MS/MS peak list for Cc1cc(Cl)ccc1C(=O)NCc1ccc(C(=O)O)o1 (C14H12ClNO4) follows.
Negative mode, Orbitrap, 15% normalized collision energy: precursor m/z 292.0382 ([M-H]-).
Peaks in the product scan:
low abundance, below 5%: 233.0245,220.0531,191.0264 | less abundant, 5-30%: 292.0380,230.0374,204.0580,168.0217 | abundant, above 30% of base peak: 248.0478
